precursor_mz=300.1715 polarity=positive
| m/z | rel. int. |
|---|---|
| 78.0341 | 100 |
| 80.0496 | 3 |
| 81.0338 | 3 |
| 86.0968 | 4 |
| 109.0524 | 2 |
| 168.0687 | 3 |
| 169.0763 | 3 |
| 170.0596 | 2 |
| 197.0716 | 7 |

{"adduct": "[M+H]+", "neutral_mass": "299.1634", "candidate_formulas": "C14H22FN3O3 (-1.0 ppm), C17H21N3O2 (+2.8 ppm), C12H27FNO4P (-6.5 ppm), C10H26FN5S2 (+9.6 ppm); 21 CHNOPSFCl formulas within 10 ppm", "formula": "C17H21N3O2", "fragments": "197.0716 C12H9N2O+, 169.0763 C11H9N2+, 168.0687 C11H8N2+, 86.0968 C5H12N+, 78.0341 C5H4N+", "smiles": "O=C(NCC(c1ccco1)N1CCCCC1)c1ccccn1", "instrument": "Bruker timsTOF Pro 2", "collision_energy": "60 eV", "ccs": "168.8"}
